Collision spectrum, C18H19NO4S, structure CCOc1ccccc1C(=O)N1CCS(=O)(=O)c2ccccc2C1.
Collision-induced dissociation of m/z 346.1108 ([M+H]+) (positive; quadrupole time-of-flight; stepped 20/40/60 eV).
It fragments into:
{149.0605, 100}, {131.0502, 13}, {121.0658, 40}, {121.0293, 52}, {103.0552, 6}, {93.0709, 3},
{93.0345, 9}, {77.0396, 3}
